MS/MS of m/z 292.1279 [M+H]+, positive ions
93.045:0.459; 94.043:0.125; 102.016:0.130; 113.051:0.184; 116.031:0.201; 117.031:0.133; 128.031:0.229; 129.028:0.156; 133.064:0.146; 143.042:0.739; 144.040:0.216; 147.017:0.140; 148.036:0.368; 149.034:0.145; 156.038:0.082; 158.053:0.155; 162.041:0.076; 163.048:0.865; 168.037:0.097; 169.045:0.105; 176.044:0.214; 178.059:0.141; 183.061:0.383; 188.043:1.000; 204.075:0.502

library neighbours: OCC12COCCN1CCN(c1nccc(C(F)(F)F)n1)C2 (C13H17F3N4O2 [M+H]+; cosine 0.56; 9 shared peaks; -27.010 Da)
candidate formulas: C8H18N7O3P (-0.9 ppm), C12H16F3N3O2 (+4.0 ppm), C10H21N5OS2 (+6.4 ppm), C9H20F3N3O2S (-7.6 ppm); 23 CHNOPSFCl formulas within 10 ppm
formula: C12H16F3N3O2
precursor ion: C12H17F3N3O2+
rdbe: 5
groups: ester; pyrimidine; trifluoromethyl
smiles: CC(C)OC(=O)C(C)N(C)c1nccc(C(F)(F)F)n1
instrument: Bruker timsTOF Pro 2
collision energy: 60 eV
